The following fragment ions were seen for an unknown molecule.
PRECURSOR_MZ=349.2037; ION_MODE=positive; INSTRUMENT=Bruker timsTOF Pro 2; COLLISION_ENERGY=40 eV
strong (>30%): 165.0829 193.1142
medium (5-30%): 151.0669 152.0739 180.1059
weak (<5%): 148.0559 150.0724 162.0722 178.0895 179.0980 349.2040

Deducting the [M+H]+ adduct from the precursor gives 349.2037 - 1.0073 = 348.1964 Da.
The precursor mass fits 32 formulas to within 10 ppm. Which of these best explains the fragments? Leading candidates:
C18H25FN4O2 +0.8 ppm, 100%
C13H28N6O3S +5.9 ppm, 99%
C16H24F4N4 +7.8 ppm, 98%
C14H21FN10 +8.5 ppm, 100%
C13H23F3N8 -9.6 ppm, 98%
Product-ion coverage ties C18H25FN4O2 with C14H21FN10; formula assigned as C18H25FN4O2 (+0.8 ppm, RDBE 8).
Which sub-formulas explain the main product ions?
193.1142 C11H14FN2+, loss of C7H12N2O2
180.1059 C10H13FN2+, loss of C8H13N2O2
178.0895 C10H11FN2+, loss of C8H15N2O2
165.0829 C9H10FN2+, loss of C9H16N2O2
152.0739 C8H9FN2+, loss of C10H17N2O2
151.0669 C8H8FN2+, loss of C10H18N2O2
Possible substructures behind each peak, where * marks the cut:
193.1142 *CN1CCCN(C)c2ccc(F)cc21
180.1059 *N1CCCN(C)c2ccc(F)cc21
178.0895 *N1CCCN(C)c2ccc(F)cc21
165.0829 *N1CCCN(*)c2cc(F)ccc21
Answer: C18H25FN4O2, C(=O)(CN1CCCN(C)c2ccc(F)cc21)N1CCN(C(C)=O)CC1
